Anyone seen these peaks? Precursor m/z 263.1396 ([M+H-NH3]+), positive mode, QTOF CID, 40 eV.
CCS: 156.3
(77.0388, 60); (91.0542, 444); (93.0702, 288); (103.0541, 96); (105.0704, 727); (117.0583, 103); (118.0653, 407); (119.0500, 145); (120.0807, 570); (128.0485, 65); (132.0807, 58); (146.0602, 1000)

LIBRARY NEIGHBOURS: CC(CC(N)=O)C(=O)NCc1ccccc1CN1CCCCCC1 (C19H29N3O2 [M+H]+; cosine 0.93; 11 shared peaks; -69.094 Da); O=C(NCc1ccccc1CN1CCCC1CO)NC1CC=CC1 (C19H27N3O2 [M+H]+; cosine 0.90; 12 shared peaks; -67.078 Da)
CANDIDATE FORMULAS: C14H21N3O3 (+2.1 ppm), C8H22N7O2P (+5.8 ppm), C12H18FN7 (-6.8 ppm); 11 CHNOPSFCl formulas within 10 ppm
FORMULA: C14H21N3O3
SMILES: CCOCc1ccccc1CNC(=O)NCCC(N)=O
